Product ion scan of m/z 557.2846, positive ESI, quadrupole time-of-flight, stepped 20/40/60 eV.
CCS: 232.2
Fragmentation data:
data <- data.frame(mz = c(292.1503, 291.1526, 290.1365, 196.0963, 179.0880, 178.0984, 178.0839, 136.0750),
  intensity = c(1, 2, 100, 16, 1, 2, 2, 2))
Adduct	[2M+Na]+
Neutral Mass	267.1471
Formula	C14H21NO4
Smiles	O=C(O)CCN(CC1CCCO1)C(=O)C1CC=CC1
